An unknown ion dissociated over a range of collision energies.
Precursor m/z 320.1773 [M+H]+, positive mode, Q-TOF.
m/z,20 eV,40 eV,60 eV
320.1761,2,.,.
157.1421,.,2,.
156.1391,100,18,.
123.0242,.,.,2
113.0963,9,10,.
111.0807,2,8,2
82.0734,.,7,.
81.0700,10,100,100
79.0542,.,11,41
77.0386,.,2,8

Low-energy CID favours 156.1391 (C9H18NO+), whereas high-energy CID favours 81.0700 (C6H9+).
1. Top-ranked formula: C17H22FN3O2
2. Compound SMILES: COC1CCC(N(C)Cc2nnc(-c3ccc(F)cc3)o2)CC1
